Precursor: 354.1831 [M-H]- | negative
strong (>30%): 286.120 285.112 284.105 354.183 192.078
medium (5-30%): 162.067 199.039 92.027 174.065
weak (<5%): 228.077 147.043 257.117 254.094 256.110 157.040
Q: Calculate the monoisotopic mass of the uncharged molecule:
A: 355.1896
Q: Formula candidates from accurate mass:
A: C20H25N3O3 (+2.2 ppm), C16H31ClFNO4 (-6.2 ppm), C17H29N3O3S (-7.3 ppm); 43 CHNOPSFCl formulas within 10 ppm
Q: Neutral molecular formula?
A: C20H25N3O3
Q: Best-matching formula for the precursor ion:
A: C20H24N3O3-
Q: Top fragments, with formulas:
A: 286.120 C15H16N3O3-, 285.112 C15H15N3O3-, 284.105 C15H14N3O3-, 192.078 C9H10N3O2-, 162.067 C8H8N3O-
Q: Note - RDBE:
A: 10
Q: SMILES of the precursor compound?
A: CC(C)=CCOc1cccc(C(=O)Nc2cc(C3CCOCC3)[nH]n2)c1
Q: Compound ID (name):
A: 3-[(3-methylbut-2-en-1-yl)oxy]-N-[5-(oxan-4-yl)-1H-pyrazol-3-yl]benzamide
Q: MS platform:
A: Bruker timsTOF Pro 2
Q: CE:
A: stepped 20/40/60 eV
Q: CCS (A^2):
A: 200.3
